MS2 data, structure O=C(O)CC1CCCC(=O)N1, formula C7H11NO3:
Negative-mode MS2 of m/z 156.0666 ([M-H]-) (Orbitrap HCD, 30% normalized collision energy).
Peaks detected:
tall, > 30 %: 41.9982 [CNO-], 58.0295 [C2H4NO-]
medium, 5–30 %: 112.0766 [C6H10NO-], 156.0664 [C7H10NO3-]
